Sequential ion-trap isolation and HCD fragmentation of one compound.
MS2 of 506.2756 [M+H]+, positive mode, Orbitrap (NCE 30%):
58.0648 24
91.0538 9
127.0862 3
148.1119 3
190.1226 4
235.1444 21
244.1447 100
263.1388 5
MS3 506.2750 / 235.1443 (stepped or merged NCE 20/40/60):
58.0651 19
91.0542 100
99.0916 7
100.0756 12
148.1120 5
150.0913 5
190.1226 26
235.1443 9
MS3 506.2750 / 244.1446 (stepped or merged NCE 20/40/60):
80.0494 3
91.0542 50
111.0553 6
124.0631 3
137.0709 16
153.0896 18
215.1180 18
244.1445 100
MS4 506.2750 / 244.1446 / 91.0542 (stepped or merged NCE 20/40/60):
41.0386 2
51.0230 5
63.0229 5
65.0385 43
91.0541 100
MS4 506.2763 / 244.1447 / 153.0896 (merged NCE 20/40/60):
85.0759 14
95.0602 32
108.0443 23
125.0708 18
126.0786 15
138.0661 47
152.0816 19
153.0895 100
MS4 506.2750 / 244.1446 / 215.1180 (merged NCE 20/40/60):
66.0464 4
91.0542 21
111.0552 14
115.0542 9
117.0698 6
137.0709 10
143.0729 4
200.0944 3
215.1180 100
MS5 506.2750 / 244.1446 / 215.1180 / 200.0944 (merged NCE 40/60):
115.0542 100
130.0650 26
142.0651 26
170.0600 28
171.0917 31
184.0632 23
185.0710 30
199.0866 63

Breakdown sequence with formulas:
C28H36N5O4+, minus C15H17N3O2 gives C13H19N2O2+
C28H36N5O4+, minus C14H18N2O3 gives C14H18N3O+, minus C7H11N3O gives C7H7+
C28H36N5O4+, minus C14H18N2O3 gives C14H18N3O+, minus C7H7 gives C7H11N3O+
C28H36N5O4+, minus C14H18N2O3 gives C14H18N3O+, minus CH3N gives C13H15N2O+, minus CH3 gives C12H12N2O+
{"formula": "C28H35N5O4", "class": "Amino acids, peptides, and analogues", "name": "Capromorelin", "smiles": "CN1N=C2CCN(C(=O)C(COCc3ccccc3)NC(=O)C(C)(C)N)CC2(Cc2ccccc2)C1=O"}
